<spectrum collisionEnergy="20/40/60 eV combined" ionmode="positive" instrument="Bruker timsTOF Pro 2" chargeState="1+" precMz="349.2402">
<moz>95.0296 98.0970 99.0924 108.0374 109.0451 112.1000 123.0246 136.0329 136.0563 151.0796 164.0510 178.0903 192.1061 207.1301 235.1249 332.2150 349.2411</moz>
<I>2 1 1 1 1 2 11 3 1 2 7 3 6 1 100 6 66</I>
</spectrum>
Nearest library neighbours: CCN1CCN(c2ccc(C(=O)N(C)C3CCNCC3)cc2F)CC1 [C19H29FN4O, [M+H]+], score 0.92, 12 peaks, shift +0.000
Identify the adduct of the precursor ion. [M+H]+
Formulas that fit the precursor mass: C19H29FN4O (+1.1 ppm), C9H27F3N10O (+2.2 ppm), C19H37FS2 (+2.4 ppm), C17H34FN2O2P (-3.6 ppm); 19 CHNOPSFCl formulas within 10 ppm
Neutral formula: C19H29FN4O
What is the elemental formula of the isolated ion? C19H30FN4O+
What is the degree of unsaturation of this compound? 7
Detected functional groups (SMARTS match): amide, primary amine, tertiary amine, aniline nitrogen, benzene ring, piperidine, piperazine
Proposed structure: C1CN(CC)CCN1c1ccc(C(=O)N2CCCCC2CN)cc1F
